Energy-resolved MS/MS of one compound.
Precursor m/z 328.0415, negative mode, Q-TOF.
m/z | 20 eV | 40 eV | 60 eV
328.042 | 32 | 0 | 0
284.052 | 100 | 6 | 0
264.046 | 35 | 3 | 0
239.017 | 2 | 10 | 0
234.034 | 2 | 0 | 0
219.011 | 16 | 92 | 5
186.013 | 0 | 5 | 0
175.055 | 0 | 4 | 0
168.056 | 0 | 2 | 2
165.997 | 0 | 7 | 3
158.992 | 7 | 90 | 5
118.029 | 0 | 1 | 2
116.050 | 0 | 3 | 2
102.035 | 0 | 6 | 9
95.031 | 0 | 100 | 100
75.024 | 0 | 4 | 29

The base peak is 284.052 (C11H11FN3O3S-) when the collision energy is low and 95.031 (C6H4F-) when it is high.
So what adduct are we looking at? [M-H]-
Which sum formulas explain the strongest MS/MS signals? 284.052 C11H11FN3O3S-; 158.992 C6H4FO2S-; 95.031 C6H4F-; 75.024 C6H3-
Formula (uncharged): C12H12FN3O5S
Structure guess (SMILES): O=C(O)c1ccc(S(=O)(=O)Nc2cnn(CCO)c2)c(F)c1
